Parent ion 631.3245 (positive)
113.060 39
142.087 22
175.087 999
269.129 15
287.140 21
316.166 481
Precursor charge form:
[2M+H]+
Best-fit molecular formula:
C17H21N3O3
Annotate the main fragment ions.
316.166 C17H22N3O3+, 175.087 C10H11N2O+, 113.060 C6H9O2+
Molecular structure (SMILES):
Cc1cnc(-c2cccc(NC(=O)C3(CN)CCCOC3)c2)o1
Which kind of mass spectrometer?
Bruker timsTOF Pro 2
Energy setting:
40 eV
Collision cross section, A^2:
257.1
